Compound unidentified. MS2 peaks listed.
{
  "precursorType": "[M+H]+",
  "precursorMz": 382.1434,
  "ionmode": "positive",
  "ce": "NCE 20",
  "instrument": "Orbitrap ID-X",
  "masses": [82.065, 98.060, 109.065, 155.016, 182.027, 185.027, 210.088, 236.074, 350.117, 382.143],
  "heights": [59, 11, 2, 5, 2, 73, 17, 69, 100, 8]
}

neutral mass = 381.1358
precursor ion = C17H24N3O5S+
formula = C17H23N3O5S
groups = imide, methoxy, sulfonamide, urea, benzene ring, piperidine
smiles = COCc1ccccc1S(=O)(=O)N1CCC(C2(C)NC(=O)NC2=O)CC1
